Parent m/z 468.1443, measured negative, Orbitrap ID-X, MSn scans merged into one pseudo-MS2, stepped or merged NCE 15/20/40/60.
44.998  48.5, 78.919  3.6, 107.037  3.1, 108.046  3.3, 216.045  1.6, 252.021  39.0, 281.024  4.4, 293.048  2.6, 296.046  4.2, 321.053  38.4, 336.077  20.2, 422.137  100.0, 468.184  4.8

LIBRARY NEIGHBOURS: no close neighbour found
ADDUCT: [M+HCOO]-
CANDIDATE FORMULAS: C22H22ClN5O2 (-0.2 ppm), C13H28Cl2FN5O5 (+2.2 ppm), C16H26FN3O7S (-3.4 ppm); 88 CHNOPSFCl formulas within 5 ppm
FORMULA: C22H22ClN5O2
PRECURSOR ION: C23H23ClN5O4-
FRAGMENTS: 422.137 C22H21ClN5O2-, 321.053 C17H10ClN4O-, 108.046 C6H6NO-
CLASS: Organoheterocyclic compounds > Benzodiazepines > 1,4-benzodiazepines
SMILES: CCNC(=O)CC1N=C(c2ccc(Cl)cc2)c2cc(OC)ccc2-n2c(C)nnc21
